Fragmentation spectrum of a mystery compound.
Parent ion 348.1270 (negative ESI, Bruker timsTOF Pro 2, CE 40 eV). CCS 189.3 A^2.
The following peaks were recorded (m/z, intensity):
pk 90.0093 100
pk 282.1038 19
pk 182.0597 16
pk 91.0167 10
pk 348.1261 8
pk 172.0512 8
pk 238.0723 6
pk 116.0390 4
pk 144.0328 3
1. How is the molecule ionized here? [M-H]-
2. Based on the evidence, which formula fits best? C19H16FN5O
3. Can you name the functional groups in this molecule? amide; aniline nitrogen; nitrile; benzene ring; pyrazole; aryl fluoride
4. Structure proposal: CN(Cc1ccccc1F)C(=O)c1ccc(-n2ncc(C#N)c2N)cc1
